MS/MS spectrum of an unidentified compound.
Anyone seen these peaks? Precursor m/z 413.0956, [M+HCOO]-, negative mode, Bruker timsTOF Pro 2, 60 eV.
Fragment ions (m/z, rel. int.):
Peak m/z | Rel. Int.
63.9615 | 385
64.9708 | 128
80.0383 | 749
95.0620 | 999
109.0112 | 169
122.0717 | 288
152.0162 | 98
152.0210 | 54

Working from [M+HCOO]-: M = 413.0956 - 44.9982 = 368.0974 Da.
Considering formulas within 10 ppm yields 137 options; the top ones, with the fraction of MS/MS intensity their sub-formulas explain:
C15H20N4O3S2 -0.8 ppm, 100%
C18H16F4N2S +1.0 ppm, 100%
C16H13FN8S +1.6 ppm, 100%
C23H16N2OS -2.5 ppm, 100%
Explained-intensity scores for C15H20N4O3S2 and C18H16F4N2S are indistinguishable; the molecular formula is C15H20N4O3S2 (-0.8 ppm, RDBE 8).
Explaining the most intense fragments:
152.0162 C7H6NOS-, loss of C9H15N3O4S
122.0717 C6H8N3-, loss of C10H13NO5S2
109.0112 C6H5S-, loss of C10H16N4O5S
95.0620 C5H7N2-, loss of C11H14N2O5S2
80.0383 C4H4N2-, loss of C12H17N2O5S2
64.9708 HO2S-, loss of C16H20N4O3S
63.9615 O2S-, loss of C16H21N4O3S
So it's Cn1cc(C2CS(=O)(=O)CCN2C(=O)NCCc2ccsc2)cn1, which fits C15H20N4O3S2.
